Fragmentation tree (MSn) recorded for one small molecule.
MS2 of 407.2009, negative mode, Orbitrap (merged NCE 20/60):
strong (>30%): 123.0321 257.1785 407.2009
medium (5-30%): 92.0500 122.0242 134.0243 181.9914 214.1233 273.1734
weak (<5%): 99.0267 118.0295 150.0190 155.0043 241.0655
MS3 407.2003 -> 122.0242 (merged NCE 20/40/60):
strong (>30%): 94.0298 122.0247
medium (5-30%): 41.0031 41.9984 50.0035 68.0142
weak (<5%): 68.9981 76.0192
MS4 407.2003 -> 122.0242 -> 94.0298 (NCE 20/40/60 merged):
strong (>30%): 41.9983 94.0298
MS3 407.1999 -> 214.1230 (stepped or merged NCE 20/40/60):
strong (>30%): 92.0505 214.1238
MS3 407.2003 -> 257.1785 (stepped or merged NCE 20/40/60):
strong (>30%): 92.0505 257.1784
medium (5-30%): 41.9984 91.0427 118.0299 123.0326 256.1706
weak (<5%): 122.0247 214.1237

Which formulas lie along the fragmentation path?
C21H31N2O4S- -(C7H15NO3S)-> C14H16NO-
C21H31N2O4S- -(C4H8NO3S)-> C17H23NO-
- How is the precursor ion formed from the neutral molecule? [M-H]-
- Best-fit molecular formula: C21H32N2O4S
- Tentative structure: CCCCC1CCC(C(=O)Nc2ccc(S(=O)(=O)N3CCOCC3)cc2)CC1
